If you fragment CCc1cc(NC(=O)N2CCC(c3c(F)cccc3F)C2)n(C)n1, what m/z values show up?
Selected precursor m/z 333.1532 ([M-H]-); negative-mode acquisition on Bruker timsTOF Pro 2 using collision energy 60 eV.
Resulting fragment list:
m/z  I(rel)  Ion
94.0411  10  C4H4N3-
109.0647  100
122.0717  7  C6H8N3-
124.0881  35  C6H10N3-
133.0441  8  C9H6F-
134.0415  2  C8H5FN-
139.0347  2  C8H5F2-
160.0564  6  C10H7FN-
CCS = 187.8
